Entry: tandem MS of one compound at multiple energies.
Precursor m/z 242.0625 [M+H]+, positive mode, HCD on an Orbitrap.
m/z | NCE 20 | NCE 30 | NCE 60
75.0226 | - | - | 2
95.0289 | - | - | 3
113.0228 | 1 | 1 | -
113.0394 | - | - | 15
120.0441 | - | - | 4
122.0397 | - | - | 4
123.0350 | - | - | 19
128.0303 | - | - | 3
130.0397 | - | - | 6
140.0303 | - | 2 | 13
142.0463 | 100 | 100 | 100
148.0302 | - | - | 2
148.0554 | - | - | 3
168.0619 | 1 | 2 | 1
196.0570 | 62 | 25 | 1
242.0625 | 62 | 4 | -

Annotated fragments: 196.0570 C10H8F2NO+; 142.0463 C7H6F2N+; 140.0303 C7H4F2N+. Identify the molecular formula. C11H9F2NO3. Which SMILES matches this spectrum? O=C(O)C1CC(=O)N(c2c(F)cccc2F)C1. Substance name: 1-(2,6-difluorophenyl)-5-oxopyrrolidine-3-carboxylic acid.
